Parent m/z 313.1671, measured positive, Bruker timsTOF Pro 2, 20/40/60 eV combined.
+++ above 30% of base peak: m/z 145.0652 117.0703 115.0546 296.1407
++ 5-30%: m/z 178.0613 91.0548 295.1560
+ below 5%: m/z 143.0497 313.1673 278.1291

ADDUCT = [M+H]+
NEUTRAL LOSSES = H3N (ammonia) to 296.1407
FORMULA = C17H20N4O2
SMILES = CC(C)c1n[nH]c(C(N)=O)c1NC(=O)c1cccc2c1CCC2
NAME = 4-(2,3-dihydro-1H-indene-4-amido)-3-(propan-2-yl)-1H-pyrazole-5-carboxamide
